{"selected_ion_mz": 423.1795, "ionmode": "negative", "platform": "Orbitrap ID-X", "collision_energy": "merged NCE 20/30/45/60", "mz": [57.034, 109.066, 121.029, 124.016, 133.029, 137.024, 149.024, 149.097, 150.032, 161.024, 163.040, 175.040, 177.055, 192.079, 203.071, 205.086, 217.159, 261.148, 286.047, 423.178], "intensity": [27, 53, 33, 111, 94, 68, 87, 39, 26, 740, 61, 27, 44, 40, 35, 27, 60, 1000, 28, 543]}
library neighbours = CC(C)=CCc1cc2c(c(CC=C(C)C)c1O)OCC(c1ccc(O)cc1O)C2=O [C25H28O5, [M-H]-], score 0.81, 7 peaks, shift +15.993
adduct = [M-H]-
candidate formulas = C18H33O9P (+1.3 ppm), C29H28OS (+1.6 ppm), C18H31ClF2N4OS (-1.7 ppm), C25H28O6 (-4.3 ppm); 73 CHNOPSFCl formulas within 5 ppm
formula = C25H28O6
precursor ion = C25H27O6-
class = Isoflavonoids / Isoflavans
np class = Shikimates and Phenylpropanoids; Isoflavonoids; Isoflavanones
smiles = CC(C)=CCc1c(O)c(CC=C(C)C)c2c(c1O)C(=O)C(c1ccc(O)cc1O)CO2
name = Orientanol E
reported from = Erythrina variegata, Erythrina addisoniae
